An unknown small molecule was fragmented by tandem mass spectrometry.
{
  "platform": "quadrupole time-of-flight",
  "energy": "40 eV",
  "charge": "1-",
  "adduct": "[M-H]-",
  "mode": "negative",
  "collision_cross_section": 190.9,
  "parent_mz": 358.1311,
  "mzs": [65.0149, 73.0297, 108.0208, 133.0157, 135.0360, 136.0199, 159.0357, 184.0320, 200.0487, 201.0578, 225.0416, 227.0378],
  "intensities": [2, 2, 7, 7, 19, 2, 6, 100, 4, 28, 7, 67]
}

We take [M-H]-, so the intact neutral weighs 358.1311 + 1.0073 = 359.1384 Da.
A 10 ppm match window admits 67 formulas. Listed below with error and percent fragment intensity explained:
C20H17N5O2 +0.4 ppm, 90%
C12H21N7O4S +2.2 ppm, 96%
C17H18FN5O3 -2.8 ppm, 100%
C18H22N3O3P -4.2 ppm, 100%
Fragment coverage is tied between C17H18FN5O3 and C18H22N3O3P; the assignment is C17H18FN5O3 (-2.8 ppm, RDBE 11).
Diagnostic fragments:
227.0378 C11H4FN4O-, loss of C6H13NO2
201.0578 C10H6FN4-, loss of C7H11NO3
184.0320 C10H3FN3-, loss of C7H14N2O3
159.0357 C9H4FN2-, loss of C8H13N3O3
108.0208 C4H2N3O-, loss of C13H15FN2O2
Fragment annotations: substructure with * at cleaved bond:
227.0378 *C(=O)Nc1ccn(-c2cccc(F)c2C#N)n1
201.0578 *Nc1ccn(-c2cccc(F)c2C#N)n1
184.0320 *c1ccn(-c2cccc(F)c2C#N)n1
159.0357 *c1ccn(-c2cccc(F)c2*)n1
So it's COCC1CN(C(=O)Nc2ccn(-c3cccc(F)c3C#N)n2)CCO1, which fits C17H18FN5O3.
